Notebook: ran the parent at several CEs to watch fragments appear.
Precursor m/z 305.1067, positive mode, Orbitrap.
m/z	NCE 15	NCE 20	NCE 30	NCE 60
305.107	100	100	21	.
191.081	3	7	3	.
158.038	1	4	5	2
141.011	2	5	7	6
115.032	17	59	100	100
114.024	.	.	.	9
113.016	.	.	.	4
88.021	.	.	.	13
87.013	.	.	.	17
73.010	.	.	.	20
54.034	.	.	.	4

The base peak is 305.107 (C14H17N4O2S+) when the collision energy is low and 115.032 (C4H7N2S+) when it is high.
Question: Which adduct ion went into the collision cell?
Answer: [M+H]+
Question: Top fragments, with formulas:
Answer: 115.032 C4H7N2S+
Question: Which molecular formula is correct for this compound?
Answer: C14H16N4O2S
Question: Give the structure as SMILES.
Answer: CCOc1ccccc1C=NNC(=O)c1sc(N)nc1C
